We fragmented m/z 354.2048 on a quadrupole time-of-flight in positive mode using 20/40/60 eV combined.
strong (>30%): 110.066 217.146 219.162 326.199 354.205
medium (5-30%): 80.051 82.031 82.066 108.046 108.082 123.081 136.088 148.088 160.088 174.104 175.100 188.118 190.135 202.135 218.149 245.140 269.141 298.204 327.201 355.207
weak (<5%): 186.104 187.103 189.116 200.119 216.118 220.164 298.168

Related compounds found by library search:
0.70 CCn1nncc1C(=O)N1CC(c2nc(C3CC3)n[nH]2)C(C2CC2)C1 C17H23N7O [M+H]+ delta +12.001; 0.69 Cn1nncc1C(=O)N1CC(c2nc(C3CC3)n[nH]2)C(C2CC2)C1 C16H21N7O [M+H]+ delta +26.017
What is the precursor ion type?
[M+H]+
So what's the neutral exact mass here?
353.1964
Which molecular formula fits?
C18H23N7O
Fragmentation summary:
219.162 C12H19N4+; 217.146 C12H17N4+; 190.135 C11H16N3+; 188.118 C11H14N3+; 160.088 C9H10N3+; 136.088 C7H10N3+; 108.046 C6H6NO+; 82.066 C5H8N+
Functional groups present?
amide; pyrrolidine
What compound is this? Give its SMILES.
O=C(c1cn(C2CC2)nn1)N1CC(c2nc(C3CC3)n[nH]2)C(C2CC2)C1
